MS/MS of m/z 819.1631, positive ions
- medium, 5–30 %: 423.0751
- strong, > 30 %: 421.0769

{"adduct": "[2M+Na]+", "formula": "C19H18N4O2S2", "instrument": "Bruker timsTOF Pro 2", "collision_energy": "40 eV", "ccs": "263.4"}
